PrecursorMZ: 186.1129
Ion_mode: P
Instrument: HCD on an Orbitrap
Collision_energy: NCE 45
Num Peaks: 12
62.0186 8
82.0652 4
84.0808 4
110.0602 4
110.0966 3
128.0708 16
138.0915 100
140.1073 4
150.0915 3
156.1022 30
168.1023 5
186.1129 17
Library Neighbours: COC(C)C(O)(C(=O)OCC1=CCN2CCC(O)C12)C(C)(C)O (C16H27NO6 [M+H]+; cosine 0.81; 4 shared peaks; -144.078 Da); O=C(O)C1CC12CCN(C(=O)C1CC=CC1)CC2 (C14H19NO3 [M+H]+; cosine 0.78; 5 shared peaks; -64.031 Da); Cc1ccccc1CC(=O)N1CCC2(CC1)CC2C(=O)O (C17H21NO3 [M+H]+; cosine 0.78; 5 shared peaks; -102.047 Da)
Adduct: [M+H]+
Neutral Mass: 185.1052
Formula: C9H15NO3
Fragments: 168.1023 C9H14NO2+; 156.1022 C8H14NO2+; 140.1073 C8H14NO+; 138.0915 C8H12NO+; 128.0708 C6H10NO2+; 110.0602 C6H8NO+; 84.0808 C5H10N+; 82.0652 C5H8N+
Class: Quinuclidines / Quinuclidones
Smiles: O=C1C2CCN(CC2)C1(CO)CO
Name: prima-1
